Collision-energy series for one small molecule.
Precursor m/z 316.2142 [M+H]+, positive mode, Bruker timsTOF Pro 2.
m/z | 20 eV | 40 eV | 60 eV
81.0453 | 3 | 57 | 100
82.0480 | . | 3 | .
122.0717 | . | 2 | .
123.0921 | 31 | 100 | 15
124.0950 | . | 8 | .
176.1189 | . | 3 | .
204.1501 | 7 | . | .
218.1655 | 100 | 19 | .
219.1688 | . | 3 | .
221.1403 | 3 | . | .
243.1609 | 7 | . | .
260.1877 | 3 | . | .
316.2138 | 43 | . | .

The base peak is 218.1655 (C13H20N3+) when the collision energy is low and 81.0453 (C4H5N2+) when it is high.
- Give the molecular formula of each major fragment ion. 218.1655 C13H20N3+; 123.0921 C7H11N2+; 81.0453 C4H5N2+
- Anyone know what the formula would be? C17H25N5O
- Identify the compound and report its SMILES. CCc1nnc(C23CCC2CCN3Cc2ccn(C(C)C)n2)o1
